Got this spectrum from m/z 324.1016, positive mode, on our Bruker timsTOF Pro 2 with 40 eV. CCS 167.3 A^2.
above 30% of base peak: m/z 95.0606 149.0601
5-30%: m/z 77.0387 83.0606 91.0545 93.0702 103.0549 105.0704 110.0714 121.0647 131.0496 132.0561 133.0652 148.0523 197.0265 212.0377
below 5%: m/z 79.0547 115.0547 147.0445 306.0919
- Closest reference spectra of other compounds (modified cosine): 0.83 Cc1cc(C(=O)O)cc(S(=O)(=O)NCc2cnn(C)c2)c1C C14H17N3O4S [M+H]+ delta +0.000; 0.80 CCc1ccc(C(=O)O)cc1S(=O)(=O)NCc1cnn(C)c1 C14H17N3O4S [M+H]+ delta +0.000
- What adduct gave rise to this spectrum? [M+H]+
- Possible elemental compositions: C14H17N3O4S (+1.1 ppm), C11H15F2N3O6 (+4.4 ppm), C8H20Cl2FN5O3 (+5.0 ppm), C12H20ClFN3O2P (-7.0 ppm), C13H20F2NO2PS (+7.1 ppm); 63 CHNOPSFCl formulas within 10 ppm
- Determine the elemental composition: C14H17N3O4S
- Fragment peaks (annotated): 149.0601 C9H9O2+, 133.0652 C9H9O+, 105.0704 C8H9+, 95.0606 C5H7N2+, 83.0606 C4H7N2+
- Fragment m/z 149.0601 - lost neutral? C5H9N3O2S
- What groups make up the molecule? carboxylic acid, sulfonamide, benzene ring, pyrazole
- Give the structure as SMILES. c1(CC)ccc(S(=O)(=O)NCc2cnn(C)c2)cc1C(=O)O
